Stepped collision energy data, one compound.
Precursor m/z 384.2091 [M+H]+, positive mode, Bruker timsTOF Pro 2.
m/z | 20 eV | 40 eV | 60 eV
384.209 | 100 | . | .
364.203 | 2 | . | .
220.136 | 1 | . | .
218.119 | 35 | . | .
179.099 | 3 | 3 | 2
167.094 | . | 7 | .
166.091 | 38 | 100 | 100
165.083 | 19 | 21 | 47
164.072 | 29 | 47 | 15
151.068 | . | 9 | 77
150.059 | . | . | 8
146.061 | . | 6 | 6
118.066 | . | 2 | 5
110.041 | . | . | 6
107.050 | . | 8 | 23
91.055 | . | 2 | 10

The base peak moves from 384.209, C22H27FN3O2+, at the lowest energy to 166.091, C9H11FN2+, at the highest.
Q: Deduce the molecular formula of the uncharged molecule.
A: C22H26FN3O2
Q: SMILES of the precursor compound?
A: CN1CCN(Cc2ccccc2OCC(=O)NCC2CC2)c2cc(F)ccc21
